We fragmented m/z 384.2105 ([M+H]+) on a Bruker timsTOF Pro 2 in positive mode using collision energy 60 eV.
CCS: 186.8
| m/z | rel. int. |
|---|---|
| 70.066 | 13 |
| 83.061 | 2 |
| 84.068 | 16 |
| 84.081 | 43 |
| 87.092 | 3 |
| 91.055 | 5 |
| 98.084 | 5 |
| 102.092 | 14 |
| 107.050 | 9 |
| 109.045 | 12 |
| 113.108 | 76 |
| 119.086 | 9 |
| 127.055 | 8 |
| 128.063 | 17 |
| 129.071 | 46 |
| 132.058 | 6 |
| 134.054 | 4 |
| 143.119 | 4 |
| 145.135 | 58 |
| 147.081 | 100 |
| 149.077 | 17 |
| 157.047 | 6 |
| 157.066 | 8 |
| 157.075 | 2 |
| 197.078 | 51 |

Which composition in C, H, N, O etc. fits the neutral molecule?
C19H27F2N3O3
Putative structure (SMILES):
COCCN1CCN(C(=O)NC2CCCc3cc(OC(F)F)ccc32)CC1
